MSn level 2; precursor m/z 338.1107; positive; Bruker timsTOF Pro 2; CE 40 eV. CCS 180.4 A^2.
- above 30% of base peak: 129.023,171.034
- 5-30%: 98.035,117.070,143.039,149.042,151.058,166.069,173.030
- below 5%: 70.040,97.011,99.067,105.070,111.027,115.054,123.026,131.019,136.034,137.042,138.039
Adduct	[M+H]+
Precursor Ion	C14H20N5OS2+
Fragments	171.034 C5H7N4OS+; 151.058 C9H11S+; 129.023 C3H5N4S+
Formula	C14H19N5OS2
Rdbe	8
Groups	amide, aniline nitrogen, thioether, thiophene
Smiles	CCC1c2ccsc2CCN1C(=O)CSc1nnc(N)n1C
